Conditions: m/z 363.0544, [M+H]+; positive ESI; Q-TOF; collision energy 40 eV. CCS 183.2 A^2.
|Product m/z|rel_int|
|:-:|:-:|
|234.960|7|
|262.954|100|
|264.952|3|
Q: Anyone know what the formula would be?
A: C15H14ClF3N2OS
Q: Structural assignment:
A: NCC1CCN(C(=O)c2sc3cc(C(F)(F)F)ccc3c2Cl)C1
